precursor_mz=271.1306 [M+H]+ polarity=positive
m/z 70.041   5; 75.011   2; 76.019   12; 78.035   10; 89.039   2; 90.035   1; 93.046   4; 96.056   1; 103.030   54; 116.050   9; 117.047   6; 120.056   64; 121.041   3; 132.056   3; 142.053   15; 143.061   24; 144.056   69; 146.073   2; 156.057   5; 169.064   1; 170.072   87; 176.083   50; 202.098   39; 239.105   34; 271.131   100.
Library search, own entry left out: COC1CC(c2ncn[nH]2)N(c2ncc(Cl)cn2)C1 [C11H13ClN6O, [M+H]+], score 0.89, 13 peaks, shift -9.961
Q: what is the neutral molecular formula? C13H14N6O
The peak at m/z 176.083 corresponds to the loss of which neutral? C4H5N3
What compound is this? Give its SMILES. COC1CC(c2ncn[nH]2)N(c2cc(C#N)ccn2)C1
Instrument: Bruker timsTOF Pro 2
Which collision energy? stepped 20/40/60 eV
Collision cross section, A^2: 162.8
